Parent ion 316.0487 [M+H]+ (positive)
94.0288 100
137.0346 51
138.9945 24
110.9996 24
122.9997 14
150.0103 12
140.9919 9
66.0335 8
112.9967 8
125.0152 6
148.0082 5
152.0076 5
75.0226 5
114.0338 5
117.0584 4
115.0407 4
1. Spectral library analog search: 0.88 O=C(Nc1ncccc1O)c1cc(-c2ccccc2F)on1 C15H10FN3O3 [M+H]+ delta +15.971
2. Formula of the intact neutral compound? C15H10ClN3O3
3. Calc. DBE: 12
4. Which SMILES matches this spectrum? O=C(Nc1ncccc1O)c1cc(-c2ccccc2Cl)on1
5. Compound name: 5-(2-chlorophenyl)-N-(3-hydroxypyridin-2-yl)-1,2-oxazole-3-carboxamide
6. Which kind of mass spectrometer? Bruker timsTOF Pro 2
7. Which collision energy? 60 eV
8. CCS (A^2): 173.0
